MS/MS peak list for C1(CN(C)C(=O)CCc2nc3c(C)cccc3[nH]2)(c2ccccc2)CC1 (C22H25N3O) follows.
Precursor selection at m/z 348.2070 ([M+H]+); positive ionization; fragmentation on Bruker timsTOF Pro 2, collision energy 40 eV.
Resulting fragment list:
strong (>30%): 145.0771 [C9H9N2+] 187.0873 [C11H11N2O+]
medium (5-30%): 91.0549 [C7H7+] 103.0550 [C8H7+] 131.0865 [C10H11+] 159.0926 [C10H11N2+]
weak (<5%): 129.0706 [C10H9+]
Collision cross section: 181.8
